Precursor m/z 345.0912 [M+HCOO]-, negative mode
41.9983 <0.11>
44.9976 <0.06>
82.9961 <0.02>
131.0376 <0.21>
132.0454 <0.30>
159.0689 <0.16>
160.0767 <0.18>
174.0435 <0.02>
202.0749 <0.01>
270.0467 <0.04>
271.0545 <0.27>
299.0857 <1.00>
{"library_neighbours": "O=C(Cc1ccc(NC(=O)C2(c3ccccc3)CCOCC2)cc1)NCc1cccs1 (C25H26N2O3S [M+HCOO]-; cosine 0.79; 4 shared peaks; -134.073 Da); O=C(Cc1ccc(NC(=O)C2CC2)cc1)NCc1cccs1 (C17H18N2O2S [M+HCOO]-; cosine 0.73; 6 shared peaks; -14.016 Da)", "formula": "C16H16N2O2S", "groups": "amide, lactam, benzene ring, thiophene", "smiles": "O=C1Cc2cc(C(=O)NCc3cccs3)ccc2N1CC", "name": "1-ETHYL-2-OXO-N-[(THIOPHEN-2-YL)METHYL]-2,3-DIHYDRO-1H-INDOLE-5-CARBOXAMIDE", "instrument": "Orbitrap ID-X, MSn scans merged into one pseudo-MS2", "collision_energy": "stepped or merged NCE 15/20/40/60"}
